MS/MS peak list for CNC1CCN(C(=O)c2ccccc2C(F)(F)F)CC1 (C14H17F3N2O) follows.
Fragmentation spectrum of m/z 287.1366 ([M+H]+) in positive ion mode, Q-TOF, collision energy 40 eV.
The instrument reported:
130.029: 3 / 145.026: 23 / 173.021: 100 / 182.042: 8
CCS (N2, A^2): 156.4
